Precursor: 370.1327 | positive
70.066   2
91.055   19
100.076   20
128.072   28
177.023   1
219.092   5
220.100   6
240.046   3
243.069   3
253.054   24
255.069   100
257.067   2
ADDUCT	[M+H]+
NEUTRAL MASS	369.1244
CANDIDATE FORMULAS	C12H18F3N5O5 (-1.6 ppm), C12H22Cl2FN7O (+2.0 ppm), C20H20ClN3O2 (+2.8 ppm), C12H24ClF4N3OS (-2.8 ppm), C14H21F2NO8 (+5.1 ppm); 90 CHNOPSFCl formulas within 10 ppm
FORMULA	C20H20ClN3O2
PRECURSOR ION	C20H21ClN3O2+
FRAGMENTS	255.069 C15H12ClN2+, 253.054 C15H10ClN2+, 128.072 C6H10NO2+, 100.076 C5H10NO+, 91.055 C7H7+
DIAGNOSTIC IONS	91.055 = benzyl/tropylium
RDBE	12
SMILES	O=C(O)C1CCCN1Cc1nc2cc(Cl)ccc2n1Cc1ccccc1
INSTRUMENT	Bruker timsTOF Pro 2
COLLISION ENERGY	40 eV
CCS	187.6
